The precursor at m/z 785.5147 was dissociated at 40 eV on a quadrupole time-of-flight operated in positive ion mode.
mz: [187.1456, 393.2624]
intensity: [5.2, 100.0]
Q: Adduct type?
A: [2M+H]+
Q: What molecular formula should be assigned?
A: C19H32N6O3
Q: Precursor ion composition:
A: C38H65N12O6+
Q: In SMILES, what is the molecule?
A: CC(C)c1nnc2n1CC(NC(=O)N1CCCC(O)(CC(=O)N(C)C)C1)CC2
